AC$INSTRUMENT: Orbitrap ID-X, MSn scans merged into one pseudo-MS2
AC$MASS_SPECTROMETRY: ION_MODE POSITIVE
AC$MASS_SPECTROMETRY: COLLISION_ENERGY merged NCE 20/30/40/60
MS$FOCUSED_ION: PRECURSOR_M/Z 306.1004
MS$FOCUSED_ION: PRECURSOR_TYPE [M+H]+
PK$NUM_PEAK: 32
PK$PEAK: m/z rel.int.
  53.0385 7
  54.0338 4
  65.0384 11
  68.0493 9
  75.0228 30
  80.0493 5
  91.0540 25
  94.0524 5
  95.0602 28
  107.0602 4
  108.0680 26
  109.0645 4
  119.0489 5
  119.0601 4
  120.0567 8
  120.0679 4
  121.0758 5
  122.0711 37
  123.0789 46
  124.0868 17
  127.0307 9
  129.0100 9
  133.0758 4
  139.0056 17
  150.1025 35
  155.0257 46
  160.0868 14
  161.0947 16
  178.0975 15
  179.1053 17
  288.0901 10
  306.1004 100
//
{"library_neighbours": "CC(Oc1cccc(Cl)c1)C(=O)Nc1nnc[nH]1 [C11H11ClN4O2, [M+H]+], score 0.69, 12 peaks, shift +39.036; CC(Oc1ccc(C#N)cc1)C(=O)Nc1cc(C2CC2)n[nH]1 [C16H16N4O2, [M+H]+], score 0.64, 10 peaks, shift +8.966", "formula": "C15H16ClN3O2", "precursor_ion": "C15H17ClN3O2+", "smiles": "Cc1cc(CNC(=O)C(C)Oc2cccc(Cl)c2)ncn1"}
